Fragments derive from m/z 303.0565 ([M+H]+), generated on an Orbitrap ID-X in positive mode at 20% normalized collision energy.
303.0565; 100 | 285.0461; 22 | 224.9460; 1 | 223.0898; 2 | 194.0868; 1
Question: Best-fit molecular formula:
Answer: C11H15N2O4PS
Question: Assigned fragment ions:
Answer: 285.0461 C11H14N2O3PS+
Question: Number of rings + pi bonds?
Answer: 6
Question: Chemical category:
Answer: Thiazoles
Question: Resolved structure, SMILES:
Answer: CC(C)Cc1sc(N)nc1-c1ccc(P(=O)(O)O)o1
